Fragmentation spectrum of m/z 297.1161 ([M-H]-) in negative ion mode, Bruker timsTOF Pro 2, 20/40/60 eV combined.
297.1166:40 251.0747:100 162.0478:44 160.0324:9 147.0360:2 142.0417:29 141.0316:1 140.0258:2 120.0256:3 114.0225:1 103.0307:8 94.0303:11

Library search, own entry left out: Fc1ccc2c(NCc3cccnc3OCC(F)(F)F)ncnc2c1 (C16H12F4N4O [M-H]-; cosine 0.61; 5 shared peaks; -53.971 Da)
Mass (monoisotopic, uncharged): 298.1230
What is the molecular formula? C16H15FN4O
Fragment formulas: 251.0747 C14H8FN4-, 162.0478 C8H5FN3-, 160.0324 C8H3FN3-, 103.0307 C6H3N2-, 94.0303 C5H4NO-
Groups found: benzene ring; pyridine; pyrimidine; aryl fluoride
Deduced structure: CCOc1ncccc1CNc1ncnc2c(F)cccc12
